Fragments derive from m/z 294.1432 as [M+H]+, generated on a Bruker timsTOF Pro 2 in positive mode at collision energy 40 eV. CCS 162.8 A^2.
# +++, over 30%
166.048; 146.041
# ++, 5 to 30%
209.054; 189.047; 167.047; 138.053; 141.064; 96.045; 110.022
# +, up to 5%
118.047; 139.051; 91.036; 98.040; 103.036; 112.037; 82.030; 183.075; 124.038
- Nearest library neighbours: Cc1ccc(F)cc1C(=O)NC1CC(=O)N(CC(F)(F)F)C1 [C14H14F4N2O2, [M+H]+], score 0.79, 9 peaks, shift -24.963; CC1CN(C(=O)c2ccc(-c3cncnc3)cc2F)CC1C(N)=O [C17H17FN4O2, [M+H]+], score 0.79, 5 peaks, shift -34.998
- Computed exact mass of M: 293.1351
- Molecular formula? C12H18F3N3O2
- Present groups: lactam; urea; trifluoromethyl; prenyl
- Identify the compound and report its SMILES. CC(C)=CCNC(=O)NC1CC(=O)N(CC(F)(F)F)C1
